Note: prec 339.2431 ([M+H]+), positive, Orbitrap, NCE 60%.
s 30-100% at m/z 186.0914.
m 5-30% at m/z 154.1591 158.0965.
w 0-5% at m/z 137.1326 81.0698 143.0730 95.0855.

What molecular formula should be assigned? C22H30N2O. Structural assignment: Cc1[nH]c2c(C)cccc2c(=O)c1CN1CC2(C)CC1CC(C)(C)C2.
